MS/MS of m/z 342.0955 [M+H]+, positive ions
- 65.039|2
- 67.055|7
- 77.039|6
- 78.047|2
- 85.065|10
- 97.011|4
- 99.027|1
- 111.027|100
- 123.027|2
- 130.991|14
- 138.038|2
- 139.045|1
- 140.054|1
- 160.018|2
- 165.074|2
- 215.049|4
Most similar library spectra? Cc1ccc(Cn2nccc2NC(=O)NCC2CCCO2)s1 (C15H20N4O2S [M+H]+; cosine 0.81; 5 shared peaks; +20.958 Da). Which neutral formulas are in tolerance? C14H19N3O3S2 (+4.2 ppm), C10H17ClFN5O5 (-5.9 ppm), C11H12F5N5O2 (-8.5 ppm), C22H12FNO2 (+8.8 ppm); 81 CHNOPSFCl formulas within 10 ppm. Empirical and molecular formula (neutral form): C14H19N3O3S2. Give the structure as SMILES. C(CNS(=O)(=O)c1cnn(C2CCOCC2)c1)c1ccsc1. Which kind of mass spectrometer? Bruker timsTOF Pro 2. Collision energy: 40 eV.
